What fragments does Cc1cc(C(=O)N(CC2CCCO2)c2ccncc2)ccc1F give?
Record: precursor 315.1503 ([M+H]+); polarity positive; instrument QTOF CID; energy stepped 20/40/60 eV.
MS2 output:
Abundant [>30%]	85.065; 109.045; 137.040; 220.114; 315.151
Less abundant [5-30%]	67.055; 83.029; 136.056
Low abundance [<5%]	133.076; 161.108
